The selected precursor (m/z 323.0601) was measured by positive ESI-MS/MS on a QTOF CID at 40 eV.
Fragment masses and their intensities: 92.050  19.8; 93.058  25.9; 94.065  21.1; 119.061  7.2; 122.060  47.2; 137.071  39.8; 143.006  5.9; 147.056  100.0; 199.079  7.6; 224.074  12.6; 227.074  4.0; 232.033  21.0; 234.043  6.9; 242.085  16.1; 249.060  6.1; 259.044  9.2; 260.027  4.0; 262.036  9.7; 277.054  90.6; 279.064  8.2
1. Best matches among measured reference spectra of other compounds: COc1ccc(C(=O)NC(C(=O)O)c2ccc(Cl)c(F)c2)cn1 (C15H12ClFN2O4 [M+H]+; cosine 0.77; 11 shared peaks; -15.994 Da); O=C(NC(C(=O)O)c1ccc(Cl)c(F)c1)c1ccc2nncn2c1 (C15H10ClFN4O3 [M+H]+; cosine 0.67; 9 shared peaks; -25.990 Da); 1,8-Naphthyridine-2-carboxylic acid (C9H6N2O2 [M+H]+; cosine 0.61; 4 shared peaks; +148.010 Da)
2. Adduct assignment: [M+H]+
3. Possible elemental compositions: C15H12ClFN2O3 (+2.4 ppm), C7H10F4N4O6 (-2.6 ppm), C11H5F3N8O (-3.2 ppm), C23H11Cl (-6.5 ppm), C13H11ClF4N2O (+10.0 ppm); 98 CHNOPSFCl formulas within 10 ppm
4. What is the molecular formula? C15H12ClFN2O3
5. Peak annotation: 277.054 C14H11ClFN2O+; 147.056 C8H7N2O+; 122.060 C7H8NO+
6. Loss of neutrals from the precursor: CH2O2 (formic acid (or H2O + CO)) to 277.054
7. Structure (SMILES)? Cc1ccc(C(=O)NC(C(=O)O)c2ccc(Cl)c(F)c2)cn1
